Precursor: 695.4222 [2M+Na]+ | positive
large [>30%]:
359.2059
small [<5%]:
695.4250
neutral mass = 336.2161
formula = C17H28N4O3
instrument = Bruker timsTOF Pro 2
collision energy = 20 eV
ccs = 255.7
